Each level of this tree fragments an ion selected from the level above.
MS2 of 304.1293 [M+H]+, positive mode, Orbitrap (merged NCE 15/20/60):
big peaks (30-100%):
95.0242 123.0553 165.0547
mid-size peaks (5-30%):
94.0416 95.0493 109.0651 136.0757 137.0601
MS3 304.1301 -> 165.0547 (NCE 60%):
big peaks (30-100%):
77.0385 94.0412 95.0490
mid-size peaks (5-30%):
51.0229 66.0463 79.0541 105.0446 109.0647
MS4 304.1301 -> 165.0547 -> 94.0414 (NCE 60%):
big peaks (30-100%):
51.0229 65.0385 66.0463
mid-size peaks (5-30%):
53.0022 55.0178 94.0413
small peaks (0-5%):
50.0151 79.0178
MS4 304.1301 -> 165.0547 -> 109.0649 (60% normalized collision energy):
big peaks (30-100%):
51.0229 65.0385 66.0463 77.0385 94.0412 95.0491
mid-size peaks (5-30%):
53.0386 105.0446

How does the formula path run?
C15H18N3O4+ -(C6H9N3O)-> C9H9O3+ -(C3H3O2)-> C6H6O+
C15H18N3O4+ -(C6H9N3O)-> C9H9O3+ -(C2O2)-> C7H9O+
formula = C15H17N3O4
smiles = C(NC(=O)c1cnn(CC)c1)(C(=O)O)c1ccc(OC)cc1
